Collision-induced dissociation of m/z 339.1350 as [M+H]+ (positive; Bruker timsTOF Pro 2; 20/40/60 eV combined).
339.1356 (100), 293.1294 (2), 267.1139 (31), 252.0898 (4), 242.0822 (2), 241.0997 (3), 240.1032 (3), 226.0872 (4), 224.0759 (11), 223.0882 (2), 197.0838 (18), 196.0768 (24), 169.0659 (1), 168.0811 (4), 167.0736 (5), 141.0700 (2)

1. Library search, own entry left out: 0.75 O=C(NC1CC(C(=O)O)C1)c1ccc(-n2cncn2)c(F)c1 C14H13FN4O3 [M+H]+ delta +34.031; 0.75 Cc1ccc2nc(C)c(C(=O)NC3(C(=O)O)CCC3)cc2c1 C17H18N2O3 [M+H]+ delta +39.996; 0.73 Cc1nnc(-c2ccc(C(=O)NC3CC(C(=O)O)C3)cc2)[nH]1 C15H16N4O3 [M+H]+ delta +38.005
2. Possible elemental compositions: C19H18N2O4 (+3.2 ppm), C14H19ClN6O2 (+5.7 ppm), C10H21F3N2O7 (-7.0 ppm); 68 CHNOPSFCl formulas within 10 ppm
3. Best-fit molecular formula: C19H18N2O4
4. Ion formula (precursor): C19H19N2O4+
5. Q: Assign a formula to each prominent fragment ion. 267.1139 C16H15N2O2+; 252.0898 C15H12N2O2+; 226.0872 C14H12NO2+; 197.0838 C13H11NO+; 196.0768 C13H10NO+; 168.0811 C12H10N+; 167.0736 C12H9N+
6. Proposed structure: O=C(NC1CC(C(=O)O)C1)c1cncc(-c2ccc3c(c2)CCO3)c1
7. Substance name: (1s,3s)-3-[5-(2,3-dihydro-1-benzofuran-5-yl)pyridine-3-amido]cyclobutane-1-carboxylic acid
